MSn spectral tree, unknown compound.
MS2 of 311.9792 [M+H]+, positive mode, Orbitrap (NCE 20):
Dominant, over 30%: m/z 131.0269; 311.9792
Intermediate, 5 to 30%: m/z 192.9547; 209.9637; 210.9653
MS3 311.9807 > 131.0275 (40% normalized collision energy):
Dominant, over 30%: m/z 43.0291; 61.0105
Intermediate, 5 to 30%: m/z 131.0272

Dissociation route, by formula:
C11H11BrN3OS+ -(C7H4BrN)-> C4H7N2OS+
Question: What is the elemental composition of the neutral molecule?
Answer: C11H10BrN3OS
Question: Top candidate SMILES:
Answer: CC1SC(NN=Cc2cccc(Br)c2)=NC1=O
